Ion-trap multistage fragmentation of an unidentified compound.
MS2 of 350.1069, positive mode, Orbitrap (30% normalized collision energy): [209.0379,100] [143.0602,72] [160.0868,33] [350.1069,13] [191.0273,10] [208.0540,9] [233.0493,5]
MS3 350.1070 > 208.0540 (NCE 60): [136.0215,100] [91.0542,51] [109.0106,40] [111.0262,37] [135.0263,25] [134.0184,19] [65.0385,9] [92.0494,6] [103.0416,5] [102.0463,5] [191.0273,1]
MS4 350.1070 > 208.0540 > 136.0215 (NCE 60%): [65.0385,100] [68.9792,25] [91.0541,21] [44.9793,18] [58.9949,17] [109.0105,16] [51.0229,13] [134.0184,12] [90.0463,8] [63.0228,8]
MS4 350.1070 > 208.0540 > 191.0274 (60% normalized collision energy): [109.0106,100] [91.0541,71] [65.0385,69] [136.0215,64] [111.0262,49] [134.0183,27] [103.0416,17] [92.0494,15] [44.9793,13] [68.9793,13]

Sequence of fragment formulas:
C18H16N5OS+ -(C9H6N2)-> C9H10N3OS+ -(H3N)-> C9H7N2OS+
Which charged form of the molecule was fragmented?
[M+H]+
What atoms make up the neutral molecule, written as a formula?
C18H15N5OS
Structure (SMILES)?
c1cc(-c2cc(C(=O)NN=Cc3c[nH]c4ccccc34)n[nH]2)sc1C
